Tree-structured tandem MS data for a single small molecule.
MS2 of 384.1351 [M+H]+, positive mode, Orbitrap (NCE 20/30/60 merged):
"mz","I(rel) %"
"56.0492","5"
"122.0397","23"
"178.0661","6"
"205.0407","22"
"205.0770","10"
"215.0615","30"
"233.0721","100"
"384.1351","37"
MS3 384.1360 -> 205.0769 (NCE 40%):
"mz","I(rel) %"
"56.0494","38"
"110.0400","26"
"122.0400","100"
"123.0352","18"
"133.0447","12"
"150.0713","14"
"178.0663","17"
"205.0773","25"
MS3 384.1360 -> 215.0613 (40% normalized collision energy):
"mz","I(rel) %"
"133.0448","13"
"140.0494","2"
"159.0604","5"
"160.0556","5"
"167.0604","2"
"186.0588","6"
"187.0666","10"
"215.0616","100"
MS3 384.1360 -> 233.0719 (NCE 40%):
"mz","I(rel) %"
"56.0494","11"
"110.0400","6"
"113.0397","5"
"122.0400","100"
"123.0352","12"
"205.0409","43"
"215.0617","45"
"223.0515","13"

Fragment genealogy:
C20H19FN3O4+ -(C9H9NO3)-> C11H10FN2O+
C20H19FN3O4+ -(C8H11NO3)-> C12H8FN2O+
C20H19FN3O4+ -(C8H9NO2)-> C12H10FN2O2+
Q: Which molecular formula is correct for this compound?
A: C20H18FN3O4
Q: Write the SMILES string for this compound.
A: CCOc1cn(-c2ccc(F)cc2)nc1C(=O)Nc1ccc2c(c1)OCCO2
